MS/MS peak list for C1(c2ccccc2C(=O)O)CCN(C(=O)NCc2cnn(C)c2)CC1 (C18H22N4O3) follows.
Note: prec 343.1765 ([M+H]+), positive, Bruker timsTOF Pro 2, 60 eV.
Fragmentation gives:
strong (>30%): 83.061 [C4H7N2+] 95.061 [C5H7N2+] 117.070 [C9H9+] 128.063 [C10H8+] 143.086 [C11H11+]
medium (5-30%): 91.055 [C7H7+] 103.056 [C8H7+] 105.071 [C8H9+] 115.055 [C9H7+] 127.055 [C10H7+] 130.078 [C10H10+] 141.070 [C11H9+] 152.063 [C12H8+] 153.070 [C12H9+] 171.080 [C12H11O+]
Collision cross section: 182.2
